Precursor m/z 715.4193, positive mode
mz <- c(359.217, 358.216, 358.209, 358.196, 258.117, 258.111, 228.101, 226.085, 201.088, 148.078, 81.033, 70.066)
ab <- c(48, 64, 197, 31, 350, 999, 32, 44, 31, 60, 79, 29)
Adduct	[2M+H]+
Formula	C20H27N3O3
Precursor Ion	C40H55N6O6+
Smiles	c1(CN2CCN(C)CC2)ccc(CNC(=O)c2ccc(COC)o2)cc1
Instrument	Bruker timsTOF Pro 2
Collision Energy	60 eV
Ccs	260.9
